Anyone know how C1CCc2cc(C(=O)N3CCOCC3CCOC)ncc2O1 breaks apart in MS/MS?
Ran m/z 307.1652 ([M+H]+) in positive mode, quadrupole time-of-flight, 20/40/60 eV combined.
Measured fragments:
307.1657=0.71
275.1400=0.29
247.1076=0.04
205.0977=0.04
162.0558=0.44
152.0714=0.05
134.0607=1.00
79.0554=0.07
77.0399=0.07
